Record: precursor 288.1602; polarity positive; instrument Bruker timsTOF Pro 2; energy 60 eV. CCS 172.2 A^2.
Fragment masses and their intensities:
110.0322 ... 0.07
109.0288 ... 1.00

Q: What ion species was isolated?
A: [M+H]+
Q: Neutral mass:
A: 287.1521
Q: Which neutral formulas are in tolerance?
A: C8H23FN5O3P (+2.3 ppm), C17H21NO3 (+2.7 ppm), C15H23F2NS (+3.5 ppm), C11H22N5O2P (+6.3 ppm), C12H21F4NO2 (+7.2 ppm); 17 CHNOPSFCl formulas within 10 ppm
Q: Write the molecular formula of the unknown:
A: C17H21NO3
Q: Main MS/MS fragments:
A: 109.0288 C6H5O2+
Q: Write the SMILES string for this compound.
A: COc1ccc(C(C)(C)C)cc1NC(=O)c1ccc(C)o1
